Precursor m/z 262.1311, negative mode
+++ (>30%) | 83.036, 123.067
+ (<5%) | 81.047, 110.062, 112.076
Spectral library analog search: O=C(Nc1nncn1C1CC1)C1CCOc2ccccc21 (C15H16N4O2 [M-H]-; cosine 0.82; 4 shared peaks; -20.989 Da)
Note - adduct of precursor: [M-H]-
What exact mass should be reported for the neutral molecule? 263.1382
What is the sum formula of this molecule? C12H17N5O2
Substructures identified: amide; lactam
Which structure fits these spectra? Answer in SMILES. CC1(C(=O)Nc2nncn2C2CC2)CCCNC1=O
MS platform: Bruker timsTOF Pro 2
CE: 40 eV
Collision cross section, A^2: 160.7
